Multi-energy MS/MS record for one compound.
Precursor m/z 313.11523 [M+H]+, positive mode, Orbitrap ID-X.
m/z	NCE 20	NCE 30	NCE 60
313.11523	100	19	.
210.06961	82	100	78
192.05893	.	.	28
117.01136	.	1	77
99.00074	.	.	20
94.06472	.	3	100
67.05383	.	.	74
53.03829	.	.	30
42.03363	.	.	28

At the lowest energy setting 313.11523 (C13H21N4OS2+) is the base peak; at the highest, 94.06472 (C6H8N+) is.
Which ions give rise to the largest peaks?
210.06961 C9H12N3OS+; 192.05893 C9H10N3S+; 99.00074 C3H3N2S+; 94.06472 C6H8N+; 67.05383 C5H7+; 53.03829 C4H5+; 42.03363 C2H4N+
Neutral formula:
C13H20N4OS2
Compound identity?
4-[1-(5-methyl-1,3,4-thiadiazol-2-yl)piperidine-3-carbonyl]thiomorpholine
Any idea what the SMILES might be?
C1CCN(c2nnc(C)s2)CC1C(=O)N1CCSCC1
